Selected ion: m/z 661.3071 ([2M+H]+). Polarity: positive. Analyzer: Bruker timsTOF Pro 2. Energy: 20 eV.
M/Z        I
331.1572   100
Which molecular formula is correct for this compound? C17H19FN4O2
